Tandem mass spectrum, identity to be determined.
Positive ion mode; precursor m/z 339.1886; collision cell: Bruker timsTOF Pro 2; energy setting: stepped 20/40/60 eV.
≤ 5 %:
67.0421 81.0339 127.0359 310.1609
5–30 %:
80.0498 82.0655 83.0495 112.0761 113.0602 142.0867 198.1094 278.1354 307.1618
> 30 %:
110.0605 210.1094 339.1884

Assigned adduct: [M+H]+. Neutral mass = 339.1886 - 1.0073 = 338.1813 Da.
Got 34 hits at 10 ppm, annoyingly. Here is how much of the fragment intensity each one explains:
C13H22N8O3 -0.5 ppm, 99%
C18H24F2N2O2 +2.2 ppm, 100%
C13H27FN4O3S +7.5 ppm, 98%
In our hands C18H24F2N2O2 and C13H22N8O3 covered the product ions equally; we went with C18H24F2N2O2 (+2.2 ppm, RDBE 7).
Main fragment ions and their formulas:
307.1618 C17H21F2N2O+, loss of methanol (CH4O)
210.1094 C12H14F2N+, loss of C6H11NO2
198.1094 C11H14F2N+, loss of C7H11NO2
142.0867 C7H12NO2+, loss of C11H13F2N
113.0602 C6H9O2+, loss of C12H16F2N2
110.0605 C6H8NO+, loss of C12H17F2NO
83.0495 C5H7O+, loss of C13H18F2N2O
82.0655 C5H8N+, loss of C13H17F2NO2
80.0498 C5H6N+, loss of C13H19F2NO2
Fragments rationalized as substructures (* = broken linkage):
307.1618 *CC1(C(=O)N2CCC(c3cccc(F)c3F)CC2)CCNC1
198.1094 *N1CCC(c2cccc(F)c2F)CC1
142.0867 *C(=O)C1(COC)CCNC1
Compound: C1CC(c2cccc(F)c2F)CCN1C(=O)C1(COC)CCNC1; Formula: C18H24F2N2O2
